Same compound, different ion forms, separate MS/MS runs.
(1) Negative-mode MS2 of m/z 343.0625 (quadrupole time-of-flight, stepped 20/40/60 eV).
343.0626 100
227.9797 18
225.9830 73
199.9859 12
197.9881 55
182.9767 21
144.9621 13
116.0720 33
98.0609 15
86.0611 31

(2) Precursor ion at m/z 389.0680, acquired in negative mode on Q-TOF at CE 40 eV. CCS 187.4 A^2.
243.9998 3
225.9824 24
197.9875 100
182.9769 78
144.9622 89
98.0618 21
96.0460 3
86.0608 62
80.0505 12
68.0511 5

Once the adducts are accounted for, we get 344.0698 from 343.0625 as [M-H]-; 344.0698 from 389.0680 as [M+HCOO]-.
Based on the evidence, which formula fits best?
C15H18Cl2N2O3
Major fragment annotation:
from the [M+HCOO]- precursor, 225.9824 C10H6Cl2NO-, 197.9875 C9H6Cl2N-, 182.9769 C9H5Cl2-, 144.9622 C6H3Cl2-, 86.0608 C4H8NO-
Tentative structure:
O=C(NC1CCc2c1ccc(Cl)c2Cl)N1CCOC(CO)C1
What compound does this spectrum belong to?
N-(4,5-dichloro-2,3-dihydro-1H-inden-1-yl)-2-(hydroxymethyl)morpholine-4-carboxamide
